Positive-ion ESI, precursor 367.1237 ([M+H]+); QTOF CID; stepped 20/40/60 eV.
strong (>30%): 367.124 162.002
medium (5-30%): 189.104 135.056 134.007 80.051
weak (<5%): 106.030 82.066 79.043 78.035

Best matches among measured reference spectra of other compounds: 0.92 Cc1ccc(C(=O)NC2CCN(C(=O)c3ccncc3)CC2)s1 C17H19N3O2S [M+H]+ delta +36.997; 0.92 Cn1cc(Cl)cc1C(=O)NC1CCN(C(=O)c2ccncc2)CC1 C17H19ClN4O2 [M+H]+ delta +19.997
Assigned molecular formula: C19H18N4O2S
Fragment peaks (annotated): 189.104 C11H13N2O+; 162.002 C8H4NOS+; 135.056 C7H7N2O+; 134.007 C7H4NS+; 80.051 C5H6N+
Substructures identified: amide, benzene ring, pyridine, piperidine, thiazole
Suggested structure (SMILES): O=C(NC1CCN(C(=O)c2ccncc2)CC1)c1ccc2ncsc2c1
